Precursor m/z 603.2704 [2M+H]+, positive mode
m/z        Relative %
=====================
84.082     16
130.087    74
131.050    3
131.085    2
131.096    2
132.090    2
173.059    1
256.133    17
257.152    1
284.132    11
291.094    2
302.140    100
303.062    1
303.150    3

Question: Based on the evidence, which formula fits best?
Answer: C17H19NO4
Question: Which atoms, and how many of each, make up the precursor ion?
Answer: C34H39N2O8+
Question: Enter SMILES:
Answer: O=C(O)C1CCCCN1C(=O)CCc1cc2ccccc2o1
Question: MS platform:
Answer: Bruker timsTOF Pro 2
Question: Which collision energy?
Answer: 40 eV
Question: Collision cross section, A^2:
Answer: 233.9
